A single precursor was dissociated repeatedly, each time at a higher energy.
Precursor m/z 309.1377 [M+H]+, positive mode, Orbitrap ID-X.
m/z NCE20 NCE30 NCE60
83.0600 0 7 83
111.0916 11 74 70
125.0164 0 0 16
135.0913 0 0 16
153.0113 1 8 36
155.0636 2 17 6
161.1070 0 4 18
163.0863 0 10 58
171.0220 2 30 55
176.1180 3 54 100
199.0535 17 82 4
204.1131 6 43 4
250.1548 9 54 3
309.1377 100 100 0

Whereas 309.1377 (C14H21N4O2S+) is the most intense fragment under gentle conditions, 176.1180 (C10H14N3+) prevails under harsh ones.
- Neutral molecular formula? C14H20N4O2S
- Resolved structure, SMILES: c1(C2NC(=S)NC(C)=C2C(=O)OCC)cn(CC)nc1C
